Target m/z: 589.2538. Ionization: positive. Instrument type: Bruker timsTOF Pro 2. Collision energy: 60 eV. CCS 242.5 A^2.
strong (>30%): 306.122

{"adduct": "[2M+Na]+", "formula": "C16H17N3O2"}
